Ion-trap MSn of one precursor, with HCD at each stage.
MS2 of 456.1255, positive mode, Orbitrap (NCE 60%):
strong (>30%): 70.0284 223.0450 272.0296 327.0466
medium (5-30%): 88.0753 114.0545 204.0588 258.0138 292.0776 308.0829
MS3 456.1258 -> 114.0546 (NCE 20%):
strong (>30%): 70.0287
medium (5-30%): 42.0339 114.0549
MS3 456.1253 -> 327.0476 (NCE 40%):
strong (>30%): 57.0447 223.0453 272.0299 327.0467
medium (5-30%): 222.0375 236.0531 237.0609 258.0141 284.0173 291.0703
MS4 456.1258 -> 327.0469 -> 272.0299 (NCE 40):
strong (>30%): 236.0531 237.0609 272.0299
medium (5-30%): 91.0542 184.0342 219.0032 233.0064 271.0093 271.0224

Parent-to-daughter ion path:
C22H23ClN5O2S+ -(C17H15ClN4S)-> C5H8NO2+
C22H23ClN5O2S+ -(C6H11NO2)-> C16H12ClN4S+ -(CHN3)-> C15H11ClNS+
{"adduct": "[M+H]+", "formula": "C22H22ClN5O2S", "class": "Thienodiazepines", "name": "Apafant", "smiles": "Cc1nnc2n1-c1sc(CCC(=O)N3CCOCC3)cc1C(c1ccccc1Cl)=NC2"}
